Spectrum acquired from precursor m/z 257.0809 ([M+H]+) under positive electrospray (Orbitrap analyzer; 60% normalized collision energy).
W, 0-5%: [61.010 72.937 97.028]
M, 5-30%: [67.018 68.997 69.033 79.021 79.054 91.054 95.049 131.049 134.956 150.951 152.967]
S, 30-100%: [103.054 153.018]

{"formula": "C15H12O4", "np_class": "Shikimates and Phenylpropanoids / Flavonoids", "name": "Pinocembrin chalcone", "smiles": "O=C(C=Cc1ccccc1)c1c(O)cc(O)cc1O", "reported_from": "Populus szechuanica, Populus laurifolia, Piper lanceifolium, Helichrysum acutatum and 19 more"}
